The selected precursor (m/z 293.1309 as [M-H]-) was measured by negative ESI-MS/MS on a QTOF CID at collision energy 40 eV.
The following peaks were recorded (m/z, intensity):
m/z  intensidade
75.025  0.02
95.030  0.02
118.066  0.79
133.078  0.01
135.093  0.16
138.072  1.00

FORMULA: C15H19FN2O3
SMILES: CC1CN(C(=O)c2ccc(N(C)C)cc2F)CC1C(=O)O
NAME: rac-(3R,4R)-1-[4-(dimethylamino)-2-fluorobenzoyl]-4-methylpyrrolidine-3-carboxylic acid
